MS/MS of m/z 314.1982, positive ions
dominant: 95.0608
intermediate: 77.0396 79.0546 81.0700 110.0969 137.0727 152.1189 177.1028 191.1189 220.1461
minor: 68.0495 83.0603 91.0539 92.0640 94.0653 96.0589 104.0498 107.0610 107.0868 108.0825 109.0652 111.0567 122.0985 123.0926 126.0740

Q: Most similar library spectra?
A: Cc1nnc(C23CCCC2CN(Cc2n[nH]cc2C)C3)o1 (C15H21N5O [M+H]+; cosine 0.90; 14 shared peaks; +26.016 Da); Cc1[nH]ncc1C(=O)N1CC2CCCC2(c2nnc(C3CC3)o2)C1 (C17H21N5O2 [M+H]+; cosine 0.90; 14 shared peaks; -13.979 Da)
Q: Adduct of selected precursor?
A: [M+H]+
Q: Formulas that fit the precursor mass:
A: C17H23N5O (+2.1 ppm), C15H28N3O2P (-3.2 ppm), C16H28ClN3O (-3.7 ppm), C12H23F4N5 (+6.3 ppm), C14H29F2NO2S (+7.1 ppm); 17 CHNOPSFCl formulas within 10 ppm
Q: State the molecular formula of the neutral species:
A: C17H23N5O
Q: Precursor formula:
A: C17H24N5O+
Q: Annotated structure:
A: Cc1n[nH]cc1CN1CC2CCCC2(c2nnc(C3CC3)o2)C1
Q: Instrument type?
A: Bruker timsTOF Pro 2
Q: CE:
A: 60 eV
Q: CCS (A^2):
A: 179.7
